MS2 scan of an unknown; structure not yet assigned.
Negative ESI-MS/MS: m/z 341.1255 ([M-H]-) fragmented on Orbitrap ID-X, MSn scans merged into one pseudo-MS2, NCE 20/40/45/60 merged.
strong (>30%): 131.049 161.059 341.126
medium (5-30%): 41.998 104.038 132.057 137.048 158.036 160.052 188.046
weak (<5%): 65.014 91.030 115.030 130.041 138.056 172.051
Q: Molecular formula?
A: C17H18N4O4
Q: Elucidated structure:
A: O=C(COc1cn(C)c(C)cc1=O)Nc1ccc2nc(CO)[nH]c2c1
